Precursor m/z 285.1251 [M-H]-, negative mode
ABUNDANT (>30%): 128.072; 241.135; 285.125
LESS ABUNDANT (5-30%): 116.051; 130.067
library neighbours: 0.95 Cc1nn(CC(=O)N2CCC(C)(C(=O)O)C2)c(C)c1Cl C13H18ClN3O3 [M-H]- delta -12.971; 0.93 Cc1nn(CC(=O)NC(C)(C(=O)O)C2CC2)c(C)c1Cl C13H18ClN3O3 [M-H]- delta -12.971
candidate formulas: C16H18N2O3 (+2.2 ppm), C11H19ClN6O (+5.2 ppm), C14H15FN6 (-6.5 ppm); 31 CHNOPSFCl formulas within 10 ppm
formula: C16H18N2O3
fragments: 241.135 C15H17N2O-; 130.067 C9H8N-; 128.072 C6H10NO2-; 116.051 C8H6N-
smiles: O=C(Cn1ccc2ccccc21)N1CCCC(C(=O)O)C1
instrument: Bruker timsTOF Pro 2
collision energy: stepped 20/40/60 eV
ccs: 169.8
